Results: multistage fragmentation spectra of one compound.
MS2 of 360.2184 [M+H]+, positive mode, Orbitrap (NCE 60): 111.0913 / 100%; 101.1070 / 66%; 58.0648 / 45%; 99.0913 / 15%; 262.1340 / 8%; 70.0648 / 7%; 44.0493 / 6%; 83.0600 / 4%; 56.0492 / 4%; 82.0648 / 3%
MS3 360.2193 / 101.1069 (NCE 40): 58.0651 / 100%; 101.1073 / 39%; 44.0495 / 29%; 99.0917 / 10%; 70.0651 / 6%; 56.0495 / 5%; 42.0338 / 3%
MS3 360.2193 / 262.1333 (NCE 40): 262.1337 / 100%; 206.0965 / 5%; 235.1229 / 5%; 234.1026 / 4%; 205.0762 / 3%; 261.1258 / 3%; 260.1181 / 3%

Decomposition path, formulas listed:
C22H26N5+, minus C17H13N3 gives C5H13N2+
C22H26N5+, minus C5H10N2 gives C17H16N3+
1. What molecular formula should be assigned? C22H25N5
2. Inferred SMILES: CN1CCN(C=Nc2nc3c(c(-c4ccccc4)c2C#N)CCCC3)CC1
